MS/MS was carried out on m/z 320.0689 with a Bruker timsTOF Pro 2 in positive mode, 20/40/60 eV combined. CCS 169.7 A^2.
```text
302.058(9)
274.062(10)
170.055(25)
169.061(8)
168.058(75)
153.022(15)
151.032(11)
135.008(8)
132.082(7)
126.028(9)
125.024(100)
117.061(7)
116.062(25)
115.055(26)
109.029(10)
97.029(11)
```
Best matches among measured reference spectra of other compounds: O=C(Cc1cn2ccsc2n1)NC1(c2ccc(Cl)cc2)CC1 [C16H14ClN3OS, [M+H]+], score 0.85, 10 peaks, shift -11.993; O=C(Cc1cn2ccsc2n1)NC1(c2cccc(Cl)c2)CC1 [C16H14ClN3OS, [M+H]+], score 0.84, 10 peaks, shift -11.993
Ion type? [M+H]+
Formulas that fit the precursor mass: C16H14ClNO4 (+1.5 ppm), C14H16ClF2NOS (+2.2 ppm), C11H14ClF4NO3 (+5.6 ppm), C8H19Cl2N5O2S (-6.4 ppm), C9H10F5N3O4 (+7.8 ppm); 75 CHNOPSFCl formulas within 10 ppm
From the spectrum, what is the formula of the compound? C16H14ClNO4
Peak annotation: 168.058 C9H11ClN+; 151.032 C9H8Cl+; 125.024 C6H5O3+; 116.062 C9H8+; 115.055 C9H7+
Canonical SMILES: O=C(O)Cc1occc1C(=O)NC1(c2ccccc2Cl)CC1
